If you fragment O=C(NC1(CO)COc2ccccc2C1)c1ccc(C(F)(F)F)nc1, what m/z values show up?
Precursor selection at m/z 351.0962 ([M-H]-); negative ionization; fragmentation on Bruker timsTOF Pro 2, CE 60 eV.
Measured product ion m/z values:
HIGH (above 30% of base peak):
146.022 [C6H3F3N-]
MID (5-30%):
119.050 [C8H7O-]; 68.995 [CF3-]
LOW (below 5%):
200.021 [C8H3F3N2O-]; 171.018 [C7H2F3N2-]; 158.062 [C10H8NO-]; 133.066 [C9H9O-]; 133.029; 131.050 [C9H7O-]; 93.034 [C6H5O-]
